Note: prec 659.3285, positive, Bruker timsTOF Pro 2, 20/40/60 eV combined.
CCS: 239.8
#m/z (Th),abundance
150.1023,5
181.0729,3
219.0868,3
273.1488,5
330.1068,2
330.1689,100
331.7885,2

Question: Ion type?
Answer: [2M+H]+
Question: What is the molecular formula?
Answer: C15H19N7O2
Question: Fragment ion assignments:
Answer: 150.1023 C8H12N3+
Question: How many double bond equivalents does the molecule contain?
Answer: 10
Question: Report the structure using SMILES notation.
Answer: C1(Nc2c(C#N)c(=O)n(C)c(=O)n2C)CCc2nc(CC)nn2C1
